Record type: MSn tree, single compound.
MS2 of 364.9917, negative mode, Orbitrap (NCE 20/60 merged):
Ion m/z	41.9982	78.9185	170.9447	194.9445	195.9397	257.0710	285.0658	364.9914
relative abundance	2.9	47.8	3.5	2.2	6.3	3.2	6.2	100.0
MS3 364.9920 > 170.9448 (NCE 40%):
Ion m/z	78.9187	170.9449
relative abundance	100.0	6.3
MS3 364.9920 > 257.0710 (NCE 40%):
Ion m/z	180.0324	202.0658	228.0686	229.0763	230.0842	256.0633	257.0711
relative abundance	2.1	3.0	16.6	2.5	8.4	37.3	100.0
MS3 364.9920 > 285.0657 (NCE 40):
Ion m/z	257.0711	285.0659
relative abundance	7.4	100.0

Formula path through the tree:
C18H10BrN2O2- -(C12H6N2O)-> C6H4BrO-
C18H10BrN2O2- -(CHBrO)-> C17H9N2O-
C18H10BrN2O2- -(BrH)-> C18H9N2O2-
{"adduct": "[M-H]-", "formula": "C18H11BrN2O2", "class": "Pyridines and derivatives / Phenylpyridines", "name": "TCS PIM-1 1", "smiles": "N#Cc1c(-c2ccccc2)cc(-c2cc(Br)ccc2O)[nH]c1=O"}
